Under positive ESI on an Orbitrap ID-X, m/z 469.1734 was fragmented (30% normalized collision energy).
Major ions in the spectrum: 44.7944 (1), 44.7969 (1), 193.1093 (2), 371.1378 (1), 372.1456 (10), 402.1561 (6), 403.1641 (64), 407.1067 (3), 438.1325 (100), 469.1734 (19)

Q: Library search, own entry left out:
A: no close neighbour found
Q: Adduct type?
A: [M+H]+
Q: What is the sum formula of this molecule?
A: C23H25ClN6O3
Q: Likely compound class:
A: Organoheterocyclic compounds > Oxazinanes > Morpholines
Q: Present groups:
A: amide; methoxy; aniline nitrogen; benzene ring; morpholine; pyrimidine; aryl chloride
Q: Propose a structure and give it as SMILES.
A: CNC(=O)c1ccccc1Nc1nc(Nc2ccc(N3CCOCC3)cc2OC)ncc1Cl
